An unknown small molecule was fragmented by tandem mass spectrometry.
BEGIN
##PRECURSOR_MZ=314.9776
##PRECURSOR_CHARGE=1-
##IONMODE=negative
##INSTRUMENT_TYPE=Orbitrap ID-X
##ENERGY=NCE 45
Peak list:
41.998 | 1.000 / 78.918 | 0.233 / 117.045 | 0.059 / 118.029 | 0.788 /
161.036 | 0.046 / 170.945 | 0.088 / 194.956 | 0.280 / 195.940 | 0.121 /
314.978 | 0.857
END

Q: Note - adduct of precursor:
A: [M-H]-
Q: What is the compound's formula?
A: C14H9BrN2O2
Q: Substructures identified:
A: benzene ring, pyrimidine, aryl bromide
Q: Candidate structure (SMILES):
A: c1cccc2[nH]c(=O)n(-c3ccc(Br)cc3)c(=O)c12
